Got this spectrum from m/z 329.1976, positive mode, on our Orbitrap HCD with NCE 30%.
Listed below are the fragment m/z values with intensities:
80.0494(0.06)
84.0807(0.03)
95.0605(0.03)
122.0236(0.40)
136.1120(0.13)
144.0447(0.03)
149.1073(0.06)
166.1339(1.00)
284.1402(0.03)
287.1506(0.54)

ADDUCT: [M+H]+
PRECURSOR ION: C18H25N4O2+
FRAGMENTS: 287.1506 C15H19N4O2+, 284.1402 C16H18N3O2+, 166.1339 C9H16N3+, 149.1073 C9H13N2+, 144.0447 C9H6NO+, 136.1120 C9H14N+, 122.0236 C6H4NO2+, 80.0494 C5H6N+
FORMULA: C18H24N4O2
SMILES: CC(C)Oc1ccc(C(=O)N2CCCC(c3cnn(C)c3)C2)cn1
